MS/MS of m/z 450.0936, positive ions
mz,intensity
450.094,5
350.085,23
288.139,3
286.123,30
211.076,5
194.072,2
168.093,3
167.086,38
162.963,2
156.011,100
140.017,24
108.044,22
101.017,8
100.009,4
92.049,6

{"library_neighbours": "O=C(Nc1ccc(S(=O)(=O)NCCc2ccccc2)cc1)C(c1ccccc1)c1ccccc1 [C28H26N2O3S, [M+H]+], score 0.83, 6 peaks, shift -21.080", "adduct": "[M+H]+", "neutral_mass": "449.0868", "candidate_formulas": "C15H29ClNO6PS2 (+0.2 ppm), C16H29Cl2NO5S2 (-0.2 ppm), C23H19N3O3S2 (-1.0 ppm), C17H20N7O2PS2 (+1.3 ppm), C19H16FN3O9 (-1.6 ppm); 152 CHNOPSFCl formulas within 5 ppm", "formula": "C23H19N3O3S2", "fragments": "286.123 C20H16NO+, 167.086 C13H11+, 156.011 C6H6NO2S+", "smiles": "O=C(Nc1ccc(S(=O)(=O)Nc2nccs2)cc1)C(c1ccccc1)c1ccccc1", "instrument": "Orbitrap ID-X", "collision_energy": "NCE 30"}
